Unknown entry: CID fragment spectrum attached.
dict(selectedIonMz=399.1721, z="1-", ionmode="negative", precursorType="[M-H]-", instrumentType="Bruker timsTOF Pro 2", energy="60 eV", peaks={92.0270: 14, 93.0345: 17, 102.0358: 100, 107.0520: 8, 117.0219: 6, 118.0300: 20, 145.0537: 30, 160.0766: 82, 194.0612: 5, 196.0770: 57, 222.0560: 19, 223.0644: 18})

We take [M-H]-, so the intact neutral weighs 399.1721 + 1.0073 = 400.1794 Da.
Within 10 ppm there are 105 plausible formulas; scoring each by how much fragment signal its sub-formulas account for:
C18H24N8OS 0.0 ppm, 100%
C22H25FN2O4 -1.1 ppm, 100%
C25H24N2O3 +1.7 ppm, 98%
Tied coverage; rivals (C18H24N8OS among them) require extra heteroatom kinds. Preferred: C25H24N2O3, +1.7 ppm, RDBE 15.
The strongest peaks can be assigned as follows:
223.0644 C14H9NO2-, loss of C11H14NO
222.0560 C14H8NO2-, loss of C11H15NO
196.0770 C13H10NO-, loss of C12H13NO2
160.0766 C10H10NO-, loss of C15H13NO2
145.0537 C9H7NO-, loss of C16H16NO2
118.0300 C7H4NO-, loss of C18H19NO2
102.0358 C7H4N-, loss of C18H19NO3
93.0345 C6H5O-, loss of C19H18N2O2
92.0270 C6H4O-, loss of C19H19N2O2
Bond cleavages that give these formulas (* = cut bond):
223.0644 *Oc1cccc(C(NC(*)=O)c2ccccc2)c1
222.0560 *Oc1cccc(C(NC(*)=O)c2ccccc2)c1
196.0770 *NC(c1ccccc1)c1cccc(O*)c1
160.0766 *c1ccc2c(c1)CCC(=O)N2C
The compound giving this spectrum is N-[(3-methoxyphenyl)(phenyl)methyl]-1-methyl-2-oxo-1,2,3,4-tetrahydroquinoline-6-carboxamide, C25H24N2O3, SMILES COc1cccc(C(NC(=O)c2ccc3c(c2)CCC(=O)N3C)c2ccccc2)c1.
